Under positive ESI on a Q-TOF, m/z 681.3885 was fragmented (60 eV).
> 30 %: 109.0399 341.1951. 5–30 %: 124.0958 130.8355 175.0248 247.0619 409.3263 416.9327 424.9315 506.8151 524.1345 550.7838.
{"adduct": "[2M+H]+", "formula": "C19H24N4O2", "precursor_ion": "C38H49N8O4+", "fragments": "109.0399 C5H5N2O+", "smiles": "CCCC(=O)N1CCCC1C(=O)Nc1ccc(-c2ncc(C)[nH]2)cc1"}
